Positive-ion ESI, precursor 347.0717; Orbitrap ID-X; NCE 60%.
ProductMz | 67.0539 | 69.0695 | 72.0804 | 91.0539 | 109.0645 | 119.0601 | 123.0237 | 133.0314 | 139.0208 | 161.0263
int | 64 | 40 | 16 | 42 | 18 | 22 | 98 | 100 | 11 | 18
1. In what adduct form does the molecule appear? [M+H]+
2. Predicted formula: C13H18N2O5S2
3. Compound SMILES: Cc1ccc(S(=O)(=O)NNC(=O)CC2CCS(=O)(=O)C2)cc1
